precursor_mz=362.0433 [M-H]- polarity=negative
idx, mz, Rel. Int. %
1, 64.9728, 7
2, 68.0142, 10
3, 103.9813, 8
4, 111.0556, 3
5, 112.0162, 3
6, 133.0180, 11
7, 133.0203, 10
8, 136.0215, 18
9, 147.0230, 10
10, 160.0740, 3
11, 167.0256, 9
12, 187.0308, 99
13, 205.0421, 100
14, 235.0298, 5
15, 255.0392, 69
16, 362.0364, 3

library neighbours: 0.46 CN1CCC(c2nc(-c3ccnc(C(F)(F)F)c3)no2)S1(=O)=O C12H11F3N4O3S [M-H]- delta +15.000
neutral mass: 363.0501
formula: C13H12F3N3O4S
name: 5-{3-[5-(difluoromethoxy)-2-fluorophenyl]-1,2,4-oxadiazol-5-yl}-2-methyl-1lambda6,2-thiazolidine-1,1-dione
smiles: n1oc(C2CCN(C)S2(=O)=O)nc1-c1cc(OC(F)F)ccc1F
instrument: Bruker timsTOF Pro 2
collision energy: 40 eV
ccs: 179.0
